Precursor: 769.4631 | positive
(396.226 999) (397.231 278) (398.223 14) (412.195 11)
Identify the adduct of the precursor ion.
[2M+Na]+
From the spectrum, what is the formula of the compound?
C21H31N3O3
Note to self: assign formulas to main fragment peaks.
396.226 C21H31N3NaO3+
Instrument:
Bruker timsTOF Pro 2
CE:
40 eV
Collision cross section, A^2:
273.0
